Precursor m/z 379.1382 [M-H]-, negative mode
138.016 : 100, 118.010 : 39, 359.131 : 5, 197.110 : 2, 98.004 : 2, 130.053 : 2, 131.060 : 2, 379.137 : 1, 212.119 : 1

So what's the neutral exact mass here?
380.1449
Possible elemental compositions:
C21H18F2N4O (+1.6 ppm), C13H25N4O7P (-1.6 ppm), C17H25N4O2PS (+5.0 ppm); 110 CHNOPSFCl formulas within 10 ppm
Top-ranked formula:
C21H18F2N4O
Precursor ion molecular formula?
C21H17F2N4O-
Main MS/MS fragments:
359.131 C21H16FN4O-; 138.016 C7H2F2N-; 118.010 C7HFN-
Candidate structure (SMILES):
c1c(C#N)cc(F)c(C(=O)N2CCC(Cc3nc4ccccc4[nH]3)CC2)c1F
Instrument:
Bruker timsTOF Pro 2
Which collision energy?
40 eV
Collision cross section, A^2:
195.4
